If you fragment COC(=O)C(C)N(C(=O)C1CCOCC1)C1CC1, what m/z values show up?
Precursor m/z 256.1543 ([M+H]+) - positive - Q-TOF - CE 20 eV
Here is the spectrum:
67.055 3 C5H7+
84.081 24 C5H10N+
85.065 32 C5H9O+
113.060 10 C6H9O2+
144.102 100 C7H14NO2+
196.134 2 C11H18NO2+
224.128 8 C12H18NO3+
256.154 5 C13H22NO4+
Collision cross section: 155.1
